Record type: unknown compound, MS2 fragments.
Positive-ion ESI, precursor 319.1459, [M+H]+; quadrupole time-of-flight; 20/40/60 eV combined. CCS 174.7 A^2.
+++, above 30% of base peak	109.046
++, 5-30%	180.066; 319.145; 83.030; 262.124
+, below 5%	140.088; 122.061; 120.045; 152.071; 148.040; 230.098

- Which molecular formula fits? C17H19FN2O3
- Structure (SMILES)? COC(=O)c1c(C)[nH]c(C(=O)N(C)Cc2ccc(F)cc2)c1C
